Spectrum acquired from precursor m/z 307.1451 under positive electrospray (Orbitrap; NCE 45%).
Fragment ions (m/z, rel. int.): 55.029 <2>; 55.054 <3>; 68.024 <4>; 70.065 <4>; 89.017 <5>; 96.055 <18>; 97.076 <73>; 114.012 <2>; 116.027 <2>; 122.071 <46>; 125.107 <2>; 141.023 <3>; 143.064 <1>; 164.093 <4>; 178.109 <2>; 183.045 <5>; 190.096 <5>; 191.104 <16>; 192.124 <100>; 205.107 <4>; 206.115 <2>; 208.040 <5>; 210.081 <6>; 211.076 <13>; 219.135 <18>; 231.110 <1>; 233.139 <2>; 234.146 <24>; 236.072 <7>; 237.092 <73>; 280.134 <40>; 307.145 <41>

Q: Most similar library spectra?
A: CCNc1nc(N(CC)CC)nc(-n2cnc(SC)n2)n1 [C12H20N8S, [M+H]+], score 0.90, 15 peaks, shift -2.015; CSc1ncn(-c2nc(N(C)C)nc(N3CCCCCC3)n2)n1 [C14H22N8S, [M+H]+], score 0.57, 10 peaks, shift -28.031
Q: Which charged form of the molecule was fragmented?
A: [M+H]+
Q: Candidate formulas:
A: C13H24Cl2N4 (+0.1 ppm), C12H18N8S (+1.0 ppm), C18H23ClO2 (-2.7 ppm), C9H16F2N8O2 (+4.6 ppm); 19 CHNOPSFCl formulas within 5 ppm
Q: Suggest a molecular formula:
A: C12H18N8S
Q: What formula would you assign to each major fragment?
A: 236.072 C8H10N7S+; 208.040 C6H6N7S+; 192.124 C9H14N5+; 164.093 C7H10N5+; 68.024 C2H2N3+
Q: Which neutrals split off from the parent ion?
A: C4H9N (pyrrolidine) to 236.072
Q: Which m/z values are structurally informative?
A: 70.065 = pyrrolinium (proline/pyrrolidine immonium)
Q: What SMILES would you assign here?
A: CCNc1nc(N2CCCC2)nc(-n2cnc(SC)n2)n1
Q: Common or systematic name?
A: N-ETHYL-4-[3-(METHYLSULFANYL)-1H-1,2,4-TRIAZOL-1-YL]-6-(PYRROLIDIN-1-YL)-1,3,5-TRIAZIN-2-AMINE
